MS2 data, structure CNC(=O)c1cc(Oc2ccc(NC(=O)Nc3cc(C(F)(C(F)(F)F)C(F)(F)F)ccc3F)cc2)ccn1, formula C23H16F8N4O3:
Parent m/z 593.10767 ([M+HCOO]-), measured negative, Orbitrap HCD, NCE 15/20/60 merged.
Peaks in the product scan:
(547.10037,32)
(527.09448,3)
(278.02092,100)
(258.01508,30)
(238.00909,27)
(218.00296,12)
(197.99680,5)
